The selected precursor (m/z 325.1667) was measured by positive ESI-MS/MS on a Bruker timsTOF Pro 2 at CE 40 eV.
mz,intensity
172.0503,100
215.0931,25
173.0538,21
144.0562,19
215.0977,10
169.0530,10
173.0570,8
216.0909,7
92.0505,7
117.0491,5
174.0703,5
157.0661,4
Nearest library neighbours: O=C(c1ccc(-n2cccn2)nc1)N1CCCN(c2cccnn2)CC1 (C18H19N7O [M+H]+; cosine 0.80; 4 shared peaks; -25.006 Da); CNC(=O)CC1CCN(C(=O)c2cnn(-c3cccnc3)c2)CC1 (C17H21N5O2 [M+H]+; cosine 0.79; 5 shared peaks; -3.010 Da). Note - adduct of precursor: [M+H-H2O]+. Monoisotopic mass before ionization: 342.1692. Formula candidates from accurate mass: C18H22N4O3 (+2.3 ppm), C14H26F3N2O2P (+4.6 ppm), C17H26O7 (+6.2 ppm), C15H28F2O4S (+6.9 ppm), C15H23F5N2O (-9.0 ppm); 46 CHNOPSFCl formulas within 10 ppm. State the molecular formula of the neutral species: C18H22N4O3. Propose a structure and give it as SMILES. O=C(c1ccc(-c2ncn[nH]2)cc1)N1CCOCC1C1CCCC1O. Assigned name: 2-{4-[4-(1H-1,2,4-triazol-5-yl)benzoyl]morpholin-3-yl}cyclopentan-1-ol.
